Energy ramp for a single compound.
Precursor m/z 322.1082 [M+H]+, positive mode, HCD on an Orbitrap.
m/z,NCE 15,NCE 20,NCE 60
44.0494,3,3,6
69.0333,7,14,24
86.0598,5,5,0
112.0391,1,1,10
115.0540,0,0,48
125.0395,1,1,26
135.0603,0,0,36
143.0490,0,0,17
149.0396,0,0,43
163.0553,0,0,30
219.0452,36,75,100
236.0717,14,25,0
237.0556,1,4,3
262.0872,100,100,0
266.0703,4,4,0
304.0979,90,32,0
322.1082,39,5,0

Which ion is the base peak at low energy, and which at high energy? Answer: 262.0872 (C14H13FNO3+) and 219.0452 (C12H8FO3+), respectively.
Formula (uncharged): C16H16FNO5
Give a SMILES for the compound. c1(C(=O)NC(C)CC(=O)O)ccc(COc2ccc(F)cc2)o1
